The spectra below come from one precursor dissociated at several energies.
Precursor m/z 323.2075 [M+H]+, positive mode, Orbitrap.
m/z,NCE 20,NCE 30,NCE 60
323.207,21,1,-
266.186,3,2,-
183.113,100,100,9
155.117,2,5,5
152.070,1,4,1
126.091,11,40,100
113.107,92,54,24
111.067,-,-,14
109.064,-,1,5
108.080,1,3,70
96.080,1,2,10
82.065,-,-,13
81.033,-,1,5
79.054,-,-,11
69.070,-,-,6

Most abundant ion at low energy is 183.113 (C9H15N2O2+); at high energy it is 126.091 (C7H12NO+).
Which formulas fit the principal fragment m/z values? 183.113 C9H15N2O2+; 126.091 C7H12NO+; 113.107 C6H13N2+; 108.080 C7H10N+; 82.065 C5H8N+; 79.054 C6H7+
Determine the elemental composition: C16H26N4O3
Best-matching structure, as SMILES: O1CCC2(CC1)CNC(=O)C2NCc1nc(CCC(C)C)no1
